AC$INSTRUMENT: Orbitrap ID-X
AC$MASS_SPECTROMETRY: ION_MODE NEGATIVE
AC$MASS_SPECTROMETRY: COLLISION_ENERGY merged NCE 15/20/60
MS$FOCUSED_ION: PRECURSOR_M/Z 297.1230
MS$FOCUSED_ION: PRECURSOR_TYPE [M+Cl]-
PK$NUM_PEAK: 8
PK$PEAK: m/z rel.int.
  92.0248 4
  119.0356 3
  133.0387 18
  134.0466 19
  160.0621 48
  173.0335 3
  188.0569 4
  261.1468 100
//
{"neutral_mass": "262.1542", "formula": "C12H18N6O", "fragments": "261.1468 C12H17N6O-; 188.0569 C8H6N5O-; 160.0621 C7H6N5-; 134.0466 C5H4N5-; 133.0387 C5H3N5-", "rdbe": "7", "name": "N-tert-butyl-2-[(7H-purin-6-yl)amino]propanamide", "smiles": "CC(Nc1ncnc2nc[nH]c12)C(=O)NC(C)(C)C"}
